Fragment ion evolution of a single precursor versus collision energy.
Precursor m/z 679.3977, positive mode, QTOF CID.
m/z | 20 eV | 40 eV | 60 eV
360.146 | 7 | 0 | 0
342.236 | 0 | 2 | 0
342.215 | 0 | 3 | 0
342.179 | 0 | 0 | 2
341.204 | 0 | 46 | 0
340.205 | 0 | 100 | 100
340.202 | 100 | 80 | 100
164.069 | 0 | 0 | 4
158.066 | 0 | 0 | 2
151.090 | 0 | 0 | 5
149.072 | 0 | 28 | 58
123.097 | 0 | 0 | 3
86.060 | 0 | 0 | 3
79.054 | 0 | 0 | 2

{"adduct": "[2M+H]+", "formula": "C20H25N3O2", "smiles": "CN(C)c1ccc(C(=O)N2CCC(c3ccccc3)C(CO)C2)cn1", "name": "[(3R,4R)-1-[6-(dimethylamino)pyridine-3-carbonyl]-4-phenylpiperidin-3-yl]methanol"}
